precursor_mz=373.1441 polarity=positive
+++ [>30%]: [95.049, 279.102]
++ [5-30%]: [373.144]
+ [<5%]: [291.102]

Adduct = [M+H]+
Formula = C17H20N6O2S
Smiles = Cc1ccc(CNC(=O)c2nc(N3CCSCC3)c3cnn(C)c3n2)o1
Name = 1-METHYL-N-[(5-METHYLFURAN-2-YL)METHYL]-4-(THIOMORPHOLIN-4-YL)-1H-PYRAZOLO[3,4-D]PYRIMIDINE-6-CARBOXAMIDE
Instrument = Orbitrap ID-X
Collision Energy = 20% (normalized)
